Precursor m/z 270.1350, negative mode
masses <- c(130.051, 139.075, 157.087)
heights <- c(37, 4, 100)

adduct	[M-H]-
neutral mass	271.1420
formula	C13H21NO5
fragments	157.087 C8H13O3-; 139.075 C8H11O2-; 130.051 C5H8NO3-
smiles	CC1CCC(CCC(=O)N2CCOCC2C(=O)O)O1
instrument	Bruker timsTOF Pro 2
collision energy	40 eV
ccs	165.8
